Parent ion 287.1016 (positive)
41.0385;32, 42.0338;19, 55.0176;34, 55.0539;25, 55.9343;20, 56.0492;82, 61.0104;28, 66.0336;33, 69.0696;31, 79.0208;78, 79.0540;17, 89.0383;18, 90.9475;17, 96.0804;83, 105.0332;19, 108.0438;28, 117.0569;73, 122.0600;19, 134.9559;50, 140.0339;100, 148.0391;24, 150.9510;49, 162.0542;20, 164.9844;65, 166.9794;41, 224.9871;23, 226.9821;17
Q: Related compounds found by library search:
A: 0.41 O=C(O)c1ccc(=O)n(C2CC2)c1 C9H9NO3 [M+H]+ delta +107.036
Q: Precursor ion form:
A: [M+H-H2O]+
Q: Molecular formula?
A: C15H16N2O5
Q: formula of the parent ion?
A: C15H15N2O4+
Q: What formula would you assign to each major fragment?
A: 140.0339 C6H6NO3+, 117.0569 C8H7N+, 108.0438 C6H6NO+, 96.0804 C6H10N+, 66.0336 C4H4N+, 56.0492 C3H6N+, 55.0176 C3H3O+, 41.0385 C3H5+
Q: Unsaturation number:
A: 9
Q: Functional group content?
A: carboxylic acid, amide, benzene ring
Q: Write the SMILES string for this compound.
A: CCOc1ccc(NC(=O)CCc2ocnc2C(=O)O)cc1
Q: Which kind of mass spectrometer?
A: Orbitrap ID-X
Q: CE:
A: NCE 60%
